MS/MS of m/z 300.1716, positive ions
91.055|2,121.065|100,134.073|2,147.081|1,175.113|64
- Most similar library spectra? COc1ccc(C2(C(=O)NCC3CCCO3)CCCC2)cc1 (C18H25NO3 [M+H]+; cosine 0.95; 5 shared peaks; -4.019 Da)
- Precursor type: [M+H]+
- Mass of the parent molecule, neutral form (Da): 299.1634
- Formula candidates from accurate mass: C8H23FN7O2P (+2.8 ppm), C17H21N3O2 (+3.2 ppm), C12H21F4N3O (+7.5 ppm); 22 CHNOPSFCl formulas within 10 ppm
- Proposed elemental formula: C17H21N3O2
- Which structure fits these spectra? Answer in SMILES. C1CCC(C(=O)NCc2cc[nH]n2)(c2ccc(OC)cc2)C1
- State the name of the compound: 1-(4-methoxyphenyl)-N-[(1H-pyrazol-3-yl)methyl]cyclopentane-1-carboxamide
- MS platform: Bruker timsTOF Pro 2
- Which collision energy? 40 eV
- CCS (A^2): 172.6
